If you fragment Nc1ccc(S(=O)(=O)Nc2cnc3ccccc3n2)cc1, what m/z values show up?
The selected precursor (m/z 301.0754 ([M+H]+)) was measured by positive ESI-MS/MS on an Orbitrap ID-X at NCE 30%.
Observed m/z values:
strong (>30%): 108.044 156.011 [C6H6NO2S+]
medium (5-30%): 92.049 [C6H6N+] 146.071 [C8H8N3+]
weak (<5%): 110.060 145.063 [C8H7N3+] 226.029 301.077 [C14H13N4O2S+]
